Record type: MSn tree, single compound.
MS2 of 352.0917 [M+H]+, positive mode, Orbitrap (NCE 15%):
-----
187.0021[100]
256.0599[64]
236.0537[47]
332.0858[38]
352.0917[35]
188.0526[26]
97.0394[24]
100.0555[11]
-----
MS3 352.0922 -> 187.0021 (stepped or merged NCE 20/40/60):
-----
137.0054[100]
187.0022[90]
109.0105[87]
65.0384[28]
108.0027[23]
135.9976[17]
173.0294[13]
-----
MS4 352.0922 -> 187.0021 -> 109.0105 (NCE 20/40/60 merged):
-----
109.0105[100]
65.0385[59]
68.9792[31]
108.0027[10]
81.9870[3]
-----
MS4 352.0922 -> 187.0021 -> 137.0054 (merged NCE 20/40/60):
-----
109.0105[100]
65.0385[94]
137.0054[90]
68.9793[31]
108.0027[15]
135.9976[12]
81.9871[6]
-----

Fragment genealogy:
C16H16F2N3O2S+ -(C8H11N3O)-> C8H5F2OS+ -(C2F2O)-> C6H5S+
C16H16F2N3O2S+ -(C8H11N3O)-> C8H5F2OS+ -(CF2)-> C7H5OS+
Neutral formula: C16H15F2N3O2S. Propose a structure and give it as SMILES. O=C(c1ccccc1SC(F)F)N1CCC(Oc2ccncn2)C1.
